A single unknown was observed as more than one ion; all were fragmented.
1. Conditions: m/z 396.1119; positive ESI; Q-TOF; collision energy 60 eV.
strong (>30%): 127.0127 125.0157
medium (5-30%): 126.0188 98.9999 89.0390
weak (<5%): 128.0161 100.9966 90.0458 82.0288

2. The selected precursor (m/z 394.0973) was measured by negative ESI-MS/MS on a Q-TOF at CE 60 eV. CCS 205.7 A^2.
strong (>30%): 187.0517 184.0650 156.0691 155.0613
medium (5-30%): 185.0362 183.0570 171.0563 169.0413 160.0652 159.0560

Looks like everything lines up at 395.1046 from 396.1119 as [M+H]+, 395.1046 from 394.0973 as [M-H]- neutral.
- What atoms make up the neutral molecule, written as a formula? C21H18ClN3O3
- Peak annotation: from the [M+H]+ precursor, 125.0157 C7H6Cl+, 89.0390 C7H5+
- SMILES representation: c1cc2c(cc1NC(=O)c1cc(C)no1)CCC(=O)N2Cc1ccc(Cl)cc1
